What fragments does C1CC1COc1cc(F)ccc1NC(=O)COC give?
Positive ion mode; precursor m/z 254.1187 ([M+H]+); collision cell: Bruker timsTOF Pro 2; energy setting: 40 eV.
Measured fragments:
'83.029': 151 | '95.030': 64 | '111.024': 465 | '112.056': 156 | '124.057': 88 | '125.041': 142 | '138.036': 73 | '140.051': 405 | '150.036': 89 | '152.051': 999 | '164.052': 204 | '166.067': 110
Collision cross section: 153.0
